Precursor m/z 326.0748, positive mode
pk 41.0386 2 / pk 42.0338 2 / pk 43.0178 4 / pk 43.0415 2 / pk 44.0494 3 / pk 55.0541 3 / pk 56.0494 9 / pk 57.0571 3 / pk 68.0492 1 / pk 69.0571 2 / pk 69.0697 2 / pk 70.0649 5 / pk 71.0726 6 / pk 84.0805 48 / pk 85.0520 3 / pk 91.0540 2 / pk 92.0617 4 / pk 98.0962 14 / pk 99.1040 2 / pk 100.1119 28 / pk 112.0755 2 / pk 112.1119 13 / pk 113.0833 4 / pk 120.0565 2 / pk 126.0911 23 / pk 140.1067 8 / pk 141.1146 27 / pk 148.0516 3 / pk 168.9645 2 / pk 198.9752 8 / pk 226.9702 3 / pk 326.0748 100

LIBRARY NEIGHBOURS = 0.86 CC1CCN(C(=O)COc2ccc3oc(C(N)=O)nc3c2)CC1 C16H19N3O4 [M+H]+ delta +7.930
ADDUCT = [M+H]+
FORMULA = C15H20BrNO2
PRECURSOR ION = C15H21BrNO2+
DIAGNOSTIC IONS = 84.0805 = tetrahydropyridinium (piperidine type)
NAME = 1-[(4-bromo-3-methylphenoxy)acetyl]-4-methylpiperidine
SMILES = Cc1cc(OCC(=O)N2CCC(C)CC2)ccc1Br
INSTRUMENT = Orbitrap ID-X, MSn scans merged into one pseudo-MS2
COLLISION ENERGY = NCE 20/30/40/60 merged
